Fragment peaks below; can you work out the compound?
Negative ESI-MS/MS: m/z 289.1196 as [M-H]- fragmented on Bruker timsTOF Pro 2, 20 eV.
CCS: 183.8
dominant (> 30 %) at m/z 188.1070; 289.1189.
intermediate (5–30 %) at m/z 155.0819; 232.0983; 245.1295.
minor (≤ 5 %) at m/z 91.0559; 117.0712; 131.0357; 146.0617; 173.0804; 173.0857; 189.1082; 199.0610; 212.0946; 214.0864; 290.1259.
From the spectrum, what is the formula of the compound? C15H18N2O4. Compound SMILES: CNC(=O)C1(C(=O)N(C)Cc2ccc(C(=O)O)cc2)CC1. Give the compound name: 4-({N-methyl-1-[1-(methylcarbamoyl)cyclopropyl]formamido}methyl)benzoic acid.
